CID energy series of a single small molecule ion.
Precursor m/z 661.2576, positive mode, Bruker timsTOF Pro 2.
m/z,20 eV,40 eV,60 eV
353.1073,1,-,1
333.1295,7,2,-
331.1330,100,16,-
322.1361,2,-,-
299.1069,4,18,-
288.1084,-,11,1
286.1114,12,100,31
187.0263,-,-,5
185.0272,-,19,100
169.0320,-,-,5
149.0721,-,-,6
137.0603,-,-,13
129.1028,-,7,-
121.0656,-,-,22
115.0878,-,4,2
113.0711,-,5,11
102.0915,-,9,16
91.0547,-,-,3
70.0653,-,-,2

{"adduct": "[2M+H]+", "fragments": "286.1114 C13H20NO4S+, 185.0272 C8H9O3S+, 121.0656 C8H9O+, 113.0711 C5H9N2O+, 102.0915 C5H12NO+", "formula": "C14H22N2O5S", "smiles": "COCCN(C(C)C(N)=O)S(=O)(=O)c1ccc(OC)c(C)c1"}
